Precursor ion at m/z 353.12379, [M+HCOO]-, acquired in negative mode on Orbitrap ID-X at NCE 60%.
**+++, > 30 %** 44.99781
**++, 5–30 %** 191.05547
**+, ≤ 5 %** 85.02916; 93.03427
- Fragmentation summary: 85.02916 C4H5O2-; 44.99781 CHO2-
- Best-fit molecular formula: C16H20O6
- Natural-product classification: Terpenoids; Sesquiterpenoids
- Functional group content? ester, lactone, alcohol, methoxy
- Structural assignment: C1(O)C(C(=C)C(=O)OC)C(O)CC2(C=C)COC(=O)C(=C)C12
- Title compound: 12-Methoxyvernolepin
